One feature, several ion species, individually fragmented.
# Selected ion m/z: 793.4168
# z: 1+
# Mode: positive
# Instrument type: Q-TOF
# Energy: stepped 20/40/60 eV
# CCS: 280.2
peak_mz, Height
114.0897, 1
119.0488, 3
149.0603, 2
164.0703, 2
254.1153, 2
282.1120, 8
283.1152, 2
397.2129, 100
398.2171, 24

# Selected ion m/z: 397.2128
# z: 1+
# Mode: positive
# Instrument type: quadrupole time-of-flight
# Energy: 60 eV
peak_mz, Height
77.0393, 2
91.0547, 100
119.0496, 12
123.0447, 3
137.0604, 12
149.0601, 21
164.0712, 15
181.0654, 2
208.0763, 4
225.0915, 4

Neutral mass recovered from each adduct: 396.2048 from 793.4168 as [2M+H]+; 396.2055 from 397.2128 as [M+H]+.
Give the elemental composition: C23H28N2O4
Which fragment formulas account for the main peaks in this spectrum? from the [M+H]+ precursor, 164.0712 C9H10NO2+; 149.0601 C9H9O2+; 137.0604 C8H9O2+; 119.0496 C8H7O+; 91.0547 C7H7+
2D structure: CC1CN(Cc2ccc(C(=O)NCc3ccc4c(c3)OCCO4)cc2)CC(C)O1
